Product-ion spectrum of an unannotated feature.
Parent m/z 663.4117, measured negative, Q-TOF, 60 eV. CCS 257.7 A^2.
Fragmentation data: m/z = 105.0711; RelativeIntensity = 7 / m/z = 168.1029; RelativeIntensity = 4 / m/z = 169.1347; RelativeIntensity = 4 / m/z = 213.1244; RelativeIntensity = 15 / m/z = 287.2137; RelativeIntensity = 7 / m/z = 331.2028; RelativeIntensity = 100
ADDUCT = [2M-H]-
FORMULA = C19H28N2O3
GROUPS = carboxylic acid; amide; tertiary amine; benzene ring
SMILES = C(C(=O)NCCc1ccccc1C)N1CCCC(CC(=O)O)CC1
